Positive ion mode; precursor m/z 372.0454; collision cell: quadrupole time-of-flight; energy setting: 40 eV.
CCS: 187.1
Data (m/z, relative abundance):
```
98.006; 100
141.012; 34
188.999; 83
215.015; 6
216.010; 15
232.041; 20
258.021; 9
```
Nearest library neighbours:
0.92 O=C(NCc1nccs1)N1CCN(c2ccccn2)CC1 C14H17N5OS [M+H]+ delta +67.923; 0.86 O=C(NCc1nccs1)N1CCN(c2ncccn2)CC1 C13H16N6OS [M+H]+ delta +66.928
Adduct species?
[M+H]+
Mass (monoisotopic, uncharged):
371.0374
Possible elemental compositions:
C17H8ClF2N5O (-1.1 ppm), C14H15Cl2N5OS (+1.9 ppm), C22H7F2NO3 (-3.4 ppm), C8H9F4N9S2 (+6.1 ppm), C13H14Cl2F3N3O2 (-9.1 ppm); 159 CHNOPSFCl formulas within 10 ppm
Formula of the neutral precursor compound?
C14H15Cl2N5OS
Fragment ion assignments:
232.041 C9H12Cl2N3+; 141.012 C5H5N2OS+; 98.006 C4H4NS+
What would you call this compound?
4-(3,5-dichloropyridin-2-yl)-N-[(1,3-thiazol-2-yl)methyl]piperazine-1-carboxamide
Compound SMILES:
O=C(NCc1nccs1)N1CCN(c2ncc(Cl)cc2Cl)CC1
